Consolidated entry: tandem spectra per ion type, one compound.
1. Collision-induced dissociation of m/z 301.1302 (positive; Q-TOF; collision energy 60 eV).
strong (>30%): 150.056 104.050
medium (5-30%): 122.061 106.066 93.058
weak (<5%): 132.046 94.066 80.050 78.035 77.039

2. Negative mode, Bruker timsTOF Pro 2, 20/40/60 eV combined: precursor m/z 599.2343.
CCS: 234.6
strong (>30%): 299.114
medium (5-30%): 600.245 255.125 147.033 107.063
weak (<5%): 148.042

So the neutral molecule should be 300.1229 from 301.1302 as [M+H]+, 300.1208 from 599.2343 as [2M-H]-.
Proposed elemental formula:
C15H16N4O3
Which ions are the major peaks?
from the [M+H]+ precursor, 150.056 C8H8NO2+; 122.061 C7H8NO+; 106.066 C7H8N+; 104.050 C7H6N+; 93.058 C6H7N+
Putative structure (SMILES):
Cc1ncc(C(=O)NC(Cc2ccncc2)C(=O)O)c(C)n1
